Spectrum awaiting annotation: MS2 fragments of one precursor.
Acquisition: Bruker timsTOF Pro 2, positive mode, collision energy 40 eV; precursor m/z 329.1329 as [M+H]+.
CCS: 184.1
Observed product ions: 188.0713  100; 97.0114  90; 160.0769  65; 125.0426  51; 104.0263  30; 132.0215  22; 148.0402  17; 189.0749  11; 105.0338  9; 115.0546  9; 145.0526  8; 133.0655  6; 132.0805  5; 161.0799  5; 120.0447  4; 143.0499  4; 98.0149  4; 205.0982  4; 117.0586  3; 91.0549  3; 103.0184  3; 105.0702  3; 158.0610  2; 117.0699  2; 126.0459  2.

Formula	C18H20N2O2S
Smiles	CC(Cc1ccsc1)NC(=O)c1ccc(C(=O)NC2CC2)cc1
Name	N1-cyclopropyl-N4-[1-(thiophen-3-yl)propan-2-yl]benzene-1,4-dicarboxamide
